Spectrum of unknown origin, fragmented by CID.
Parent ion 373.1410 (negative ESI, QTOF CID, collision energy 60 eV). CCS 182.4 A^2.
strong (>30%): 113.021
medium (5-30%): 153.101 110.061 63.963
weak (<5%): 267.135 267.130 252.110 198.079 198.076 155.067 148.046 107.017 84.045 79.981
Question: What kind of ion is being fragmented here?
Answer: [M-H]-
Question: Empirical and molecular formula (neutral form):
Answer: C17H24F2N2O3S
Question: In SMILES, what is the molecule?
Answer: C1(C(=O)NC(C)c2ccc(F)c(F)c2)CCCN(S(=O)(=O)CCC)C1
